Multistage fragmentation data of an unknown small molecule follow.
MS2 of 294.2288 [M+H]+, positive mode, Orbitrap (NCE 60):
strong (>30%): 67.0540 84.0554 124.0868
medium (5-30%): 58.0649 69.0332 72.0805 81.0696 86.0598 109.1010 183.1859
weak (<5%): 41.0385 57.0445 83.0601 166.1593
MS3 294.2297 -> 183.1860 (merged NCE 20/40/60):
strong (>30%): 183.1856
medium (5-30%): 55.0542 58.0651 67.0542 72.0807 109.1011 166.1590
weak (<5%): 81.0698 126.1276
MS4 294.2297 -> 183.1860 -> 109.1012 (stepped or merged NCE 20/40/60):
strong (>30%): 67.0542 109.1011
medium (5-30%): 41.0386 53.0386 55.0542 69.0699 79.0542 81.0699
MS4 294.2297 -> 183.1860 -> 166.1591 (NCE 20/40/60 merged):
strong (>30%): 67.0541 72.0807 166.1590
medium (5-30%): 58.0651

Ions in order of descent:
C15H28N5O+ -(C4H5N3O)-> C11H23N2+ -(C3H10N2)-> C8H13+
C15H28N5O+ -(C4H5N3O)-> C11H23N2+ -(H3N)-> C11H20N+
formula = C15H27N5O
name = 2-(3-amino-1H-pyrazol-1-yl)-2-methyl-N-{[(1r,4r)-4-(aminomethyl)cyclohexyl]methyl}propanamide
smiles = CC(C)(C(=O)NCC1CCC(CN)CC1)n1ccc(N)n1
